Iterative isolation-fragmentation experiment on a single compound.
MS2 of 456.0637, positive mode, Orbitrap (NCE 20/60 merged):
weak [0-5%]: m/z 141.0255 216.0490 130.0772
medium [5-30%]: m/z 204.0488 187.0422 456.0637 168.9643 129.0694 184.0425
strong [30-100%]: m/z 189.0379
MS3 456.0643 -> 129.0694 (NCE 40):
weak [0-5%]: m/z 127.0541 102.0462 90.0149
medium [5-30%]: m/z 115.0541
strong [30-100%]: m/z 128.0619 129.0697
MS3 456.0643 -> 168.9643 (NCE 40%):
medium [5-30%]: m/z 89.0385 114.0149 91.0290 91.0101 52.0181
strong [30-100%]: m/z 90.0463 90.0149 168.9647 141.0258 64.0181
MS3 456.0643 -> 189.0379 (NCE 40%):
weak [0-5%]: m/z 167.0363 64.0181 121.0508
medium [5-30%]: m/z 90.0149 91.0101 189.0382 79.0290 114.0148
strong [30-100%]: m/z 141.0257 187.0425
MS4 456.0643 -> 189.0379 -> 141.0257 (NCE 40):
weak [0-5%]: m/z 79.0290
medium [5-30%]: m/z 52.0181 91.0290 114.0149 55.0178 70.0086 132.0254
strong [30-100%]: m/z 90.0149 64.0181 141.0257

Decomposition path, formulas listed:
C18H18BrF3N5O+ -(C8H9BrF3N5O)-> C10H9+
C18H18BrF3N5O+ -(C11H12F3N5O)-> C7H6Br+
C18H18BrF3N5O+ -(C12H14BrNO)-> C6H4F3N4+ -(FHN2)-> C6H3F2N2+
{"adduct": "[M+H]+", "formula": "C18H17BrF3N5O", "smiles": "FC(F)(F)c1nnc2ccc(NCC3(c4cccc(Br)c4)CCOCC3)nn12"}
